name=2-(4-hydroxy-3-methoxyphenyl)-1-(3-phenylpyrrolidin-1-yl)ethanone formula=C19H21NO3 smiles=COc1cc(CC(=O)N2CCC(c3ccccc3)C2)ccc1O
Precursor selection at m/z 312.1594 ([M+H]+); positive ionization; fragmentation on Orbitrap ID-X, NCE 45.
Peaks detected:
mz_values = [91.054,131.085,137.059,148.112,312.160]
intensity_values = [2,24,100,67,3]
ann = ["C7H7+","C10H11+","C8H9O2+","C10H14N+","C19H22NO3+"]
